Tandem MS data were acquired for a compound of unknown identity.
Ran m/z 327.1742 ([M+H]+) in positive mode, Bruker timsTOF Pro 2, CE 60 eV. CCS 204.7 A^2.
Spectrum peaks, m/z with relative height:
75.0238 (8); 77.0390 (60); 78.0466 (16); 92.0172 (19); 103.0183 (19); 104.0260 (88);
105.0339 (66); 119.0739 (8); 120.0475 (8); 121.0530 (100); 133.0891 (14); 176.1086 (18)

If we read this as [M+H]+, the neutral should be 327.1742 - 1.0073 = 326.1669 Da.
Mass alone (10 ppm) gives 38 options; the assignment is C16H26N2O3S, error +1.6 ppm, RDBE 5.
Formulas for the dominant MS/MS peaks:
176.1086 C11H14NO+, loss of C5H13NO2S
133.0891 C9H11N+, loss of C7H16NO3S
121.0530 C7H7NO+, loss of C9H20NO2S
105.0339 C7H5O+, loss of C9H22N2O2S; benzoyl
104.0260 C7H4O+, loss of C9H23N2O2S
103.0183 C7H3O+, loss of C9H24N2O2S
92.0172 C2H6NOS+, loss of C14H21NO2
78.0466 C6H6+, loss of C10H21N2O3S
77.0390 C6H5+, loss of C10H22N2O3S; phenyl
Candidate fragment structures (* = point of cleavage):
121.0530 *NC(=O)c1ccc(*)cc1
105.0339 *C(=O)c1ccc(*)cc1
104.0260 *C(=O)c1ccc(*)cc1
103.0183 *C(=O)c1ccc(*)cc1
Structure: CCN(CC)S(=O)(=O)c1ccc(C(=O)NC(C)(C)CC)cc1 (C16H26N2O3S).
